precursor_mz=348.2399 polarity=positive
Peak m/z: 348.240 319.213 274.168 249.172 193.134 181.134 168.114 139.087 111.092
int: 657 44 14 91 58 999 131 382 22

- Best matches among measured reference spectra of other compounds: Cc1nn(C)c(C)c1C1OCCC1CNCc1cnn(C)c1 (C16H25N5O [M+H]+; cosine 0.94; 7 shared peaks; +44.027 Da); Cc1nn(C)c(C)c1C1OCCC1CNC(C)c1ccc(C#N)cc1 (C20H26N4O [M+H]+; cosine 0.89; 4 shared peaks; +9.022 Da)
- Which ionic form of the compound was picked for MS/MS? [M+H]+
- Candidate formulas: C18H29N5O2 (+1.4 ppm), C17H34ClN3O2 (-3.8 ppm), C17H33NO6 (+5.3 ppm), C15H30F5N3 (-9.7 ppm); 13 CHNOPSFCl formulas within 10 ppm
- Write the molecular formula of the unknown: C18H29N5O2
- For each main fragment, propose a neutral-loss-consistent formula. 319.213 C17H27N4O2+, 193.134 C11H17N2O+, 181.134 C10H17N2O+, 168.114 C8H14N3O+, 139.087 C7H11N2O+
- Report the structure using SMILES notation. COCCn1cc(CNCC2CCOC2c2c(C)nn(C)c2C)cn1
- Instrument: Bruker timsTOF Pro 2
- Collision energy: 20 eV
- CCS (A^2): 172.8
